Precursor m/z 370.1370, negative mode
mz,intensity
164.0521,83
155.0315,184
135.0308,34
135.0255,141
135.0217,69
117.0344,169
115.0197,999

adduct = [M-H]-
neutral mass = 371.1457
candidate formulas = C11H22FN5O8 (-2.6 ppm), C17H20F3N3O3 (-3.8 ppm), C15H22FN5O3S (+4.1 ppm); 79 CHNOPSFCl formulas within 10 ppm
formula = C17H20F3N3O3
fragments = 164.0521 C9H7FNO-, 155.0315 C8H5F2O-, 135.0255 C8H4FO-, 117.0344 C8H5O-
name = 3-[(3,5-dimethyl-1,2-oxazol-4-yl)methyl]-3-methyl-1-{[3-(2,2,2-trifluoroethoxy)phenyl]methyl}urea
smiles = Cc1noc(C)c1CN(C)C(=O)NCc1cccc(OCC(F)(F)F)c1
instrument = Bruker timsTOF Pro 2
collision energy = 60 eV
ccs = 186.7
